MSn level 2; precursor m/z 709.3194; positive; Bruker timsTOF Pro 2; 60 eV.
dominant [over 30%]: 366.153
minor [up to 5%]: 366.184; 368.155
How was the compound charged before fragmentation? [2M+Na]+
Monoisotopic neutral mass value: 343.1644
Chemical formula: C17H21N5O3
